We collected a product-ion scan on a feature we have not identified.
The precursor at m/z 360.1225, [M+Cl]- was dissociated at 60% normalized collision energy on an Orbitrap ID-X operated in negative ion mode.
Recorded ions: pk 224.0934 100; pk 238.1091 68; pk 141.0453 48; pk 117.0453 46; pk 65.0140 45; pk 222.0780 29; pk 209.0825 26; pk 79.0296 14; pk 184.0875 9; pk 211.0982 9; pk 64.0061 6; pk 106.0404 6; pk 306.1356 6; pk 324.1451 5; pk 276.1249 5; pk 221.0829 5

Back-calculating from [M+Cl]-, 360.1225 - 34.9694 yields a neutral mass of 325.1531 Da.
15 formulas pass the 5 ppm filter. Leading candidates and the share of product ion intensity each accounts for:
C9H23N7O4S -0.4 ppm, 60%
C13H24FNO7 -1.8 ppm, 56%
C9H20F5N5O2 -1.9 ppm, 57%
C17H19N5O2 -2.4 ppm, 98%
C14H28FNO2S2 -4.5 ppm, 59%
Consensus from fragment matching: C17H19N5O2 (-2.4 ppm error, RDBE 11).
Explained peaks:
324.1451 C17H18N5O2-, loss of hydrogen chloride (ClH)
306.1356 C17H16N5O-, loss of ClH3O
238.1091 C13H12N5-, loss of C4H7ClO2
224.0934 C12H10N5-, loss of C5H9ClO2
222.0780 C12H8N5-, loss of C5H11ClO2
211.0982 C12H11N4-, loss of C5H8ClNO2
209.0825 C12H9N4-, loss of C5H10ClNO2
Fragment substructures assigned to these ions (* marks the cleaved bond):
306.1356 *C1(CNc2nc(C)nc3c2cnn3-c2ccccc2)CCOC1
238.1091 *CNc1nc(C)nc2c1cnn2-c1ccccc1
224.0934 *Nc1nc(C)nc2c1cnn2-c1ccccc1
222.0780 *Nc1nc(C)nc2c1cnn2-c1ccccc1
Note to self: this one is C1(O)(CNc2nc(C)nc3c2cnn3-c2ccccc2)CCOC1, C17H19N5O2.
